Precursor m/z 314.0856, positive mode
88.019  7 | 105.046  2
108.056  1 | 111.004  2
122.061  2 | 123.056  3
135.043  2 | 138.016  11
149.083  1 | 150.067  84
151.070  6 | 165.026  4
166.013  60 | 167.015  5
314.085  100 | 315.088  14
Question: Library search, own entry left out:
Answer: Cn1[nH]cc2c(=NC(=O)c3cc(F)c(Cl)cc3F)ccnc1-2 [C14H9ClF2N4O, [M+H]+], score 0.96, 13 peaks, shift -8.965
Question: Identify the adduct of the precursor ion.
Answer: [M+H]+
Question: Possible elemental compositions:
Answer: C15H9F2N5O (+2.6 ppm), C11H16N5O2PS (+6.7 ppm), C10H12FN7O2S (+8.3 ppm); 48 CHNOPSFCl formulas within 10 ppm
Question: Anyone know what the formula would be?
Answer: C15H9F2N5O
Question: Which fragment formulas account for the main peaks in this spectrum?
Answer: 138.016 C7H2F2N+
Question: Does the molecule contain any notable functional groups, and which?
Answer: nitrile; benzene ring; pyridine; pyrazole; aryl fluoride
Question: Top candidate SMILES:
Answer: Cn1[nH]cc2c(=NC(=O)c3c(F)cc(C#N)cc3F)ccnc1-2
Question: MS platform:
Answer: Bruker timsTOF Pro 2
Question: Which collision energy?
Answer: stepped 20/40/60 eV
Question: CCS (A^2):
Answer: 172.3
